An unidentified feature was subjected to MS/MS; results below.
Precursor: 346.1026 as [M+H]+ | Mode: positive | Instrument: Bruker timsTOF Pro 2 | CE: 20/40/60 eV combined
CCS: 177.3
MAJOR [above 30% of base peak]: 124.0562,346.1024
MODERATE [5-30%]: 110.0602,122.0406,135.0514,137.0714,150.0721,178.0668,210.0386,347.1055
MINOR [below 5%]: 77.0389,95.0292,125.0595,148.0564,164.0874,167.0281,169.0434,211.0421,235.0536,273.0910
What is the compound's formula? C17H16FN3O2S. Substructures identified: lactam; thioether; benzene ring; pyrimidine; aryl fluoride. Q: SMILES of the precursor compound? C1CN(c2ccccc2F)C(=O)C1Sc1nc(=O)ccn1C1CC1. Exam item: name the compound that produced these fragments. 1-cyclopropyl-2-{[1-(2-fluorophenyl)-2-oxopyrrolidin-3-yl]sulfanyl}-1,4-dihydropyrimidin-4-one.
